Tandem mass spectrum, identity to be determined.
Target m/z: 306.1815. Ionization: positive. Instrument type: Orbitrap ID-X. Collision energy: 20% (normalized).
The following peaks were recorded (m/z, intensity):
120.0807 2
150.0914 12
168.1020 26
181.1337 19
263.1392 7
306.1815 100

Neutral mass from [M+H]+: 306.1815 - 1.0073 = 305.1742 Da.
With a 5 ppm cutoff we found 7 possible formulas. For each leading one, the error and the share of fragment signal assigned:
C16H23N3O3 +0.9 ppm, 100%
C13H24FN3O4 -2.8 ppm, 69%
C11H24ClN7O +3.7 ppm, 29%
C10H24N7O2P +4.3 ppm, 90%
C14H28NO4P -4.5 ppm, 40%
Looks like C16H23N3O3 is the answer: fragments fit, +0.9 ppm, RDBE 7.
My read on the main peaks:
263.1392 C14H19N2O3+, loss of C2H5N
181.1337 C10H17N2O+, loss of C6H7NO2
150.0914 C9H12NO+, loss of C7H12N2O2
Which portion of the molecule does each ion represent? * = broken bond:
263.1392 *C(=O)CC(*)C(=O)N(C)Cc1ncc(C)c(OC)c1C
181.1337 *N(C)Cc1ncc(C)c(OC)c1C
150.0914 *Cc1ncc(C)c(OC)c1C
In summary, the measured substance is COc1c(C)cnc(CN(C)C(=O)C2CC(=O)N(C)C2)c1C, of composition C16H23N3O3.
